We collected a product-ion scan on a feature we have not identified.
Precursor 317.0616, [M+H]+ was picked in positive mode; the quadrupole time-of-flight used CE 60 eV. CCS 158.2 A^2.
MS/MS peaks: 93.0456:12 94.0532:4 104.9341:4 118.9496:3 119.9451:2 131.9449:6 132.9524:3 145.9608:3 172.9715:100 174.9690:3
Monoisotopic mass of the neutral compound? 316.0535. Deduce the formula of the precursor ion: C11H18BrN4O2+. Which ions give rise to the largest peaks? 172.9715 C5H6BrN2+; 94.0532 C5H6N2+; 93.0456 C5H5N2+. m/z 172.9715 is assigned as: C5H6BrN2+. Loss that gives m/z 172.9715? C6H12N2O2. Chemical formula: C11H17BrN4O2. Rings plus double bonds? 5. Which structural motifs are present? amide, methoxy, tertiary amine, pyrrolidine, pyrazole, aryl bromide. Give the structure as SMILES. C1(OC)CC(C(N)=O)N(Cc2c(Br)cnn2C)C1. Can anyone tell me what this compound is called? (2S,4S)-1-[(4-bromo-1-methyl-1H-pyrazol-5-yl)methyl]-4-methoxypyrrolidine-2-carboxamide.
